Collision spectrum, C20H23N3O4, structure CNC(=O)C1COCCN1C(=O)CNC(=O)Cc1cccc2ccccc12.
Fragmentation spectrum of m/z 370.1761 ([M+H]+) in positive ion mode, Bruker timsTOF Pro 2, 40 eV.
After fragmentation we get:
226.0857; 2%
198.0915; 4%
170.0970; 21%
153.0719; 7%
145.0975; 18%
143.0820; 3%
141.0703; 39%
86.0604; 100%
CCS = 186.2
